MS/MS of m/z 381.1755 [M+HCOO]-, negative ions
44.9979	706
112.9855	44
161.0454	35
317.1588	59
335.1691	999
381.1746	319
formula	C15H28O8
fragments	335.1691 C15H27O8-; 317.1588 C15H25O7-; 44.9979 CHO2-
class	Fatty Acyls / Fatty acyl glycosides
smiles	C=CC(CO)C(CCO)CCOC1OC(CO)C(O)C(O)C1O
instrument	Orbitrap ID-X
collision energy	15% (normalized)
